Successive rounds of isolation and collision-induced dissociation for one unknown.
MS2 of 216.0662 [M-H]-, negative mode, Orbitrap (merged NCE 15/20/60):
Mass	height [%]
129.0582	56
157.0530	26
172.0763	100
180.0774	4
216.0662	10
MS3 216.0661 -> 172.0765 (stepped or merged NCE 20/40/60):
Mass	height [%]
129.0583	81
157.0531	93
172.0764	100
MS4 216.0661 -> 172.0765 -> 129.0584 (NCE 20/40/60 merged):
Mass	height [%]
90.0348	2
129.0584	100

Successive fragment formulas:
C12H10NO3- -(CO2)-> C11H10NO- -(C2H3O)-> C9H7N-
1. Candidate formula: C12H11NO3
2. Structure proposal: COc1cccc(-c2c[nH]cc2C(=O)O)c1
3. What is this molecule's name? 4-(3-methoxyphenyl)-1H-pyrrole-3-carboxylic acid
